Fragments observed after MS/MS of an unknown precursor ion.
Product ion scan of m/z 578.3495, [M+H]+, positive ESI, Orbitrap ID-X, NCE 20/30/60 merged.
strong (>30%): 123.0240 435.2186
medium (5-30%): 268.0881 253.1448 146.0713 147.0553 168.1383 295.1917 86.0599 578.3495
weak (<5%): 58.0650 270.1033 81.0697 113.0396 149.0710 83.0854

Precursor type [M+H]+; M(neutral) = 578.3495 - 1.0073 = 577.3422 Da.
The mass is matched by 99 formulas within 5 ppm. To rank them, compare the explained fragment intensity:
C33H44FN5O3 -1.0 ppm, 100%
C28H45ClFN9O +0.5 ppm, 90%
C30H48ClF4N3O 0.0 ppm, 89%
C29H48F4N3O2P +0.3 ppm, 89%
In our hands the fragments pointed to C33H44FN5O3: -1.0 ppm, RDBE 14.
Peak-by-peak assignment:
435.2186 C25H28FN4O2+, loss of C8H17NO
295.1917 C18H23N4+, loss of C15H22FNO3
268.0881 C15H11FN3O+, loss of C18H34N2O2
168.1383 C10H18NO+, loss of C23H27FN4O2
123.0240 C7H4FO+, loss of C26H41N5O2
Matched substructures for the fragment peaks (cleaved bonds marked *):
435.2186 *Cc1ccc2nc(NC(=O)c3ccc(F)cc3)n(C3CCC(C(=O)NC(C)C)CC3)c2c1
268.0881 *Cc1ccc2nc(NC(=O)c3ccc(F)cc3)n(*)c2c1
168.1383 *C1CCC(C(=O)NC(C)C)CC1
123.0240 *C(=O)c1ccc(F)cc1
Pretty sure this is Belizatinib, C33H44FN5O3, SMILES CC(C)NC(=O)C1CCC(n2c(NC(=O)c3ccc(F)cc3)nc3ccc(CN4CCC(C(C)(C)O)CC4)cc32)CC1.
